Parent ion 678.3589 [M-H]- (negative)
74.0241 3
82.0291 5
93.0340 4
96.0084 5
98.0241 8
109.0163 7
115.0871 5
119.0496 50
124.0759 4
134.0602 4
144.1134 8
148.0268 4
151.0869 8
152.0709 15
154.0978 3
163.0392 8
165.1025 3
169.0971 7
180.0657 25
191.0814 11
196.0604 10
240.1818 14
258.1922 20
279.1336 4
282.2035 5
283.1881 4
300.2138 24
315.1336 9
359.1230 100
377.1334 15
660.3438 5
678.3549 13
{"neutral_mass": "679.3653", "formula": "C30H49N9O9", "fragments": "240.1818 C11H22N5O-; 119.0496 C8H7O-; 115.0871 C5H11N2O-; 98.0241 C4H4NO2-; 96.0084 C4H2NO2-; 93.0340 C6H5O-; 74.0241 C2H4NO2-", "smiles": "O=C(NC(CCCCN)C(=O)NC(CC(=O)O)C(=O)NC(C(=O)NC(Cc1ccc(O)cc1)C(=O)O)C(C)C)C(N)CCCN=C(N)N", "name": "Thymopentin", "instrument": "Orbitrap ID-X", "collision_energy": "merged NCE 20/30/60"}
